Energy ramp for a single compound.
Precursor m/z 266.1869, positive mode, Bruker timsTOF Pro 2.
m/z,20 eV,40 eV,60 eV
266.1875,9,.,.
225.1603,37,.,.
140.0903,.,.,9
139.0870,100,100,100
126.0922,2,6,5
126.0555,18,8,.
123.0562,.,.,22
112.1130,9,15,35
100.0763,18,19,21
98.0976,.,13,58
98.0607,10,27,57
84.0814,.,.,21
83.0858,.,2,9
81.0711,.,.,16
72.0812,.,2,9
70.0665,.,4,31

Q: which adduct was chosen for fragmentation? [M+H]+. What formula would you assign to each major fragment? 139.0870 C7H11N2O+, 123.0562 C6H7N2O+, 112.1130 C7H14N+, 100.0763 C5H10NO+, 98.0976 C6H12N+, 98.0607 C5H8NO+, 84.0814 C5H10N+, 81.0711 C6H9+. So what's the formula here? C14H23N3O2. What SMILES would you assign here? Cc1noc(C)c1N(C)CC(=O)N1CCCCC1C. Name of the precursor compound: 2-[(3,5-dimethyl-1,2-oxazol-4-yl)(methyl)amino]-1-(2-methylpiperidin-1-yl)ethan-1-one.
